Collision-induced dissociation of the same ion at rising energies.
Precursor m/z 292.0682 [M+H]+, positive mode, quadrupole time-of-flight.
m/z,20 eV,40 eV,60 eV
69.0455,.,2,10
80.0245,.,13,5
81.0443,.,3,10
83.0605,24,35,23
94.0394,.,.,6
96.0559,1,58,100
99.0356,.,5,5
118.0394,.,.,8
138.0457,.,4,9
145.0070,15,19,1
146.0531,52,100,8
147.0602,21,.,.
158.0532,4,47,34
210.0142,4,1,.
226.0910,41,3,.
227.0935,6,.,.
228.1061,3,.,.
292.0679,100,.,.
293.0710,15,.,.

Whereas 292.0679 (C9H12F2N5O2S+) is the most intense fragment under gentle conditions, 96.0559 (C4H6N3+) prevails under harsh ones.
Question: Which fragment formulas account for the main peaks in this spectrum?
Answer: 146.0531 C5H6F2N3+, 145.0070 C4H5N2O2S+, 96.0559 C4H6N3+, 83.0605 C4H7N2+, 81.0443 C4H5N2+, 80.0245 C3H2N3+, 69.0455 C3H5N2+
Question: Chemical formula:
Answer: C9H11F2N5O2S
Question: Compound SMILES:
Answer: Cn1cc(S(=O)(=O)Nc2ccn(CC(F)F)n2)cn1
